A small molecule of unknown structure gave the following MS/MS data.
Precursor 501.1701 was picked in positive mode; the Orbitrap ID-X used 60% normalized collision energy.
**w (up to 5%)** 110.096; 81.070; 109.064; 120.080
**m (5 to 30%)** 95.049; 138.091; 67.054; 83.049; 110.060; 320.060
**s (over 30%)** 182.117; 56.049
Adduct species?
[M+H]+
What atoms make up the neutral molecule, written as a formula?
C25H26ClFN4O4
Deduced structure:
COc1cc2ncnc(Nc3ccc(F)c(Cl)c3)c2cc1OCCN1CC2(CC2)C2(C1)OCCO2
State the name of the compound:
Simotinib
